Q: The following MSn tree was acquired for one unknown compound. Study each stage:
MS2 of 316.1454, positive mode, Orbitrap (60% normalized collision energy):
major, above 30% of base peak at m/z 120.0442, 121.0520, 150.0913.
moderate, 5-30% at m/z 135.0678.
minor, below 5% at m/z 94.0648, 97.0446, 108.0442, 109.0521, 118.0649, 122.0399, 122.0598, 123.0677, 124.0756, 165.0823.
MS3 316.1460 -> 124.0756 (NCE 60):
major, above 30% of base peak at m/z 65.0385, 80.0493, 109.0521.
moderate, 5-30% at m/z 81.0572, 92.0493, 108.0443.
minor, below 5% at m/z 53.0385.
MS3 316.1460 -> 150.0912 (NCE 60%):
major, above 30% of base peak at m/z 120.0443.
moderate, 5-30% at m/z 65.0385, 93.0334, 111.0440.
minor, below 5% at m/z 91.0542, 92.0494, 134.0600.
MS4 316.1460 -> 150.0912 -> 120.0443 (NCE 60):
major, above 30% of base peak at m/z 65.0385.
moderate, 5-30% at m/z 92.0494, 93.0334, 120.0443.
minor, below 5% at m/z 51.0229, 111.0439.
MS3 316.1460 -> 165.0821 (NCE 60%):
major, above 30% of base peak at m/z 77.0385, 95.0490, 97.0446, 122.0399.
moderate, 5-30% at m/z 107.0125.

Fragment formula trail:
C17H19FN3O2+ -(C10H9FN2O)-> C7H10NO+
C17H19FN3O2+ -(C8H7FN2O)-> C9H12NO+ -(C2H6)-> C7H6NO+
C17H19FN3O2+ -(C8H9NO2)-> C9H10FN2+
By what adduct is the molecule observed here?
[M+H]+
Top-ranked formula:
C17H18FN3O2
Proposed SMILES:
c1(C=NNC(=O)C(C)Nc2ccccc2OC)ccc(F)cc1
Assigned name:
N'-(4-fluorobenzylidene)-2-(2-methoxyanilino)propanohydrazide
